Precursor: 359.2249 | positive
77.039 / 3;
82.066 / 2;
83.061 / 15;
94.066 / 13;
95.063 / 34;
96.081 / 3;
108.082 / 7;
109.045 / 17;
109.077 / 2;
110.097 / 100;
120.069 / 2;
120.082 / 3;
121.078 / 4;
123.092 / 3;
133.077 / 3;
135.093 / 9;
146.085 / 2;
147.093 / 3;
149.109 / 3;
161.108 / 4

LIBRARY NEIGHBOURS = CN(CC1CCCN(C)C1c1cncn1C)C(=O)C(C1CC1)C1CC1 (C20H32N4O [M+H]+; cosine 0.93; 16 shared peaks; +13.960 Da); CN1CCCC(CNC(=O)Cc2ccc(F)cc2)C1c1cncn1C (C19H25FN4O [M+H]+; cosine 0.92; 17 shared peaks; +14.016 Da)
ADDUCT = [M+H]+
FORMULA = C20H27FN4O
DIAGNOSTIC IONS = 109.045 = fluorobenzyl, 77.039 = phenyl
RDBE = 9
GROUPS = amide; tertiary amine; benzene ring; piperidine; imidazole; aryl fluoride
SMILES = CN(CC1CCCN(C)C1c1cncn1C)C(=O)Cc1cccc(F)c1
INSTRUMENT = Bruker timsTOF Pro 2
COLLISION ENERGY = 60 eV
CCS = 182.0
